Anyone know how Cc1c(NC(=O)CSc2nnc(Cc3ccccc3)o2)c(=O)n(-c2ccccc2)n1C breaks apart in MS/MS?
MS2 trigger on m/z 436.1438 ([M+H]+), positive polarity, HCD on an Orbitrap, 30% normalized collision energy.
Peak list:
MID, 5-30%:
319.0869	304.0745	230.0916 [C12H12N3O2+]	227.1050	216.1138 [C12H14N3O+]	203.1051 [C11H13N3O+]	202.0975 [C11H12N3O+]	173.0706 [C10H9N2O+]	56.0493
HIGH, above 30% of base peak:
436.1441 [C22H22N5O3S+]	358.1664	318.1022 [C14H16N5O2S+]	276.0804 [C13H14N3O2S+]	258.0694 [C13H12N3OS+]	244.1081 [C13H14N3O2+]	204.1133 [C11H14N3O+]
